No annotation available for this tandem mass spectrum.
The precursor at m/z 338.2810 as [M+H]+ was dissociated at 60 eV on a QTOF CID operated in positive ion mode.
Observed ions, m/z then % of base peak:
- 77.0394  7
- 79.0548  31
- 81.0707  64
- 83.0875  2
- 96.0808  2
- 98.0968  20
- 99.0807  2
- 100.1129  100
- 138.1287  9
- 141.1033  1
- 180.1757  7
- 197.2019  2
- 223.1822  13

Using [M+H]+, the arithmetic 338.2810 - 1.0073 gives 337.2737 Da for M.
Formula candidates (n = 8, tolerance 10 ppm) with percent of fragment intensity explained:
C12H35N9S +0.3 ppm, 46%
C19H35N3O2 +2.4 ppm, 97%
C12H32FN9O +6.9 ppm, 51%
C24H35N -9.6 ppm, 92%
Peak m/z 223.1822 is consistent with C13H23N2O+, a subformula of C19H35N3O2 but not of C24H35N.
The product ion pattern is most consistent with C19H35N3O2 (mass error +2.4 ppm, RDBE 4).
Assign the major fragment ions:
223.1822 C13H23N2O+, loss of C6H13NO
100.1129 C6H14N+, loss of C13H22N2O2
98.0968 C6H12N+, loss of C13H24N2O2
81.0707 C6H9+, loss of C13H27N3O2
79.0548 C6H7+, loss of C13H29N3O2
Bond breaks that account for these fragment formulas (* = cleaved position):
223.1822 *C(=O)NC1CCC(N2CCC(C)CC2)CC1
100.1129 *N1CCC(C)CC1
98.0968 *N1CCC(C)CC1
Note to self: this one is CC1CCN(C2CCC(NC(=O)NCC3(CCO)CC3)CC2)CC1, C19H35N3O2.
